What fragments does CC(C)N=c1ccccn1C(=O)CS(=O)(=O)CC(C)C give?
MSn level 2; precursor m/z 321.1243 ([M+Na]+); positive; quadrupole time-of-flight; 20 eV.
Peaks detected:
135.056 [62] (C7H7N2O+); 159.090 [379] (C8H12N2Na+); 177.102 [174] (C10H13N2O+); 185.025 [545] (C6H10NaO3S+); 187.021 [26]; 199.084 [131] (C10H12N2NaO+); 200.091 [152] (C10H13N2NaO+); 236.073 [62]; 321.124 [1000] (C14H22N2NaO3S+)
Ion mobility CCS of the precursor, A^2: 177.1
